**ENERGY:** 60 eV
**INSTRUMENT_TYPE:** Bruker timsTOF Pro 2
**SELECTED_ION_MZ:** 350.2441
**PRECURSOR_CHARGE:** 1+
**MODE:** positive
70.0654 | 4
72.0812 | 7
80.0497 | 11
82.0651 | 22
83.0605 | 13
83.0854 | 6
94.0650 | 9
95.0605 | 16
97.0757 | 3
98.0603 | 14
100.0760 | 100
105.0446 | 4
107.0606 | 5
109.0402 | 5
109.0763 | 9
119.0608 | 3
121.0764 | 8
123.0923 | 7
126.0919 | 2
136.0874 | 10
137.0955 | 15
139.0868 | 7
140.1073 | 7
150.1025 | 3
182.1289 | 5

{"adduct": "[M+H]+", "formula": "C19H31N3O3", "smiles": "CCC(OC1CCCCC1)C(=O)N1CCOC(C)(c2cnn(C)c2)C1"}
